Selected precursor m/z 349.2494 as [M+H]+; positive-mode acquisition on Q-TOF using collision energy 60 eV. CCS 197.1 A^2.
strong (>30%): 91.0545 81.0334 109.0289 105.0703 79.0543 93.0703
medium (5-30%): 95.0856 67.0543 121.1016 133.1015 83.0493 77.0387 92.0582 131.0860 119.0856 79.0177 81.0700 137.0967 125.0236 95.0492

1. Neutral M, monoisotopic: 348.2413
2. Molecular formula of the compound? C20H32N2O3
3. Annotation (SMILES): CCN(CC)Cc1ccc(C(=O)NCC2CCC3(CCCCC3)O2)o1
